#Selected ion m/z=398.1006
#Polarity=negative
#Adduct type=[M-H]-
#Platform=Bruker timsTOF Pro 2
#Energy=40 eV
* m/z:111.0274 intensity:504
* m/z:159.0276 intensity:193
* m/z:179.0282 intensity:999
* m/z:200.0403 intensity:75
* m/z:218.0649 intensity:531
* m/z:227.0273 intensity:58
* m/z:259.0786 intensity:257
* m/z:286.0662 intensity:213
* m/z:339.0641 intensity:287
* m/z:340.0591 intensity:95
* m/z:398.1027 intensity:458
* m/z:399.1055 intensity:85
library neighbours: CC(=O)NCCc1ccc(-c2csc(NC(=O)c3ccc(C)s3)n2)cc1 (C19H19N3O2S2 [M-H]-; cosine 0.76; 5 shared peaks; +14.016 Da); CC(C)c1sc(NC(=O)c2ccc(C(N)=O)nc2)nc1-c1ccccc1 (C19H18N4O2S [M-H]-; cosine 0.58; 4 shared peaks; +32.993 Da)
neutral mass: 399.1075
formula: C20H21N3O2S2
fragments: 340.0591 C17H14N3OS2-; 339.0641 C18H15N2OS2-; 286.0662 C14H12N3O2S-; 227.0273 C12H7N2OS-; 200.0403 C11H8N2S-; 111.0274 C6H7S-
smiles: CC(=O)NC(C)c1ccc(-c2csc(NC(=O)c3cc(C)c(C)s3)n2)cc1
